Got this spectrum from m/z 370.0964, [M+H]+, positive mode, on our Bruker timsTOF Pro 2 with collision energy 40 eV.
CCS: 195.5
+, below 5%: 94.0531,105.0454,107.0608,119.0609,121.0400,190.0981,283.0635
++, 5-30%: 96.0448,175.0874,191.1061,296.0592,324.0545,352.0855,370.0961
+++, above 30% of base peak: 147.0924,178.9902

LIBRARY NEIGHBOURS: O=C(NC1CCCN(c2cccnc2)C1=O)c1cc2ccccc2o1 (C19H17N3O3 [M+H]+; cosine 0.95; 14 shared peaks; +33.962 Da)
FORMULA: C19H16ClN3O3
FRAGMENTS: 296.0592 C16H11ClN3O+, 178.9902 C9H4ClO2+, 147.0924 C9H11N2+
RDBE: 13
GROUPS: amide, lactam, benzene ring, pyridine, furan, aryl chloride
SMILES: O=C(NC1CCCN(c2cccnc2)C1=O)c1cc2cc(Cl)ccc2o1
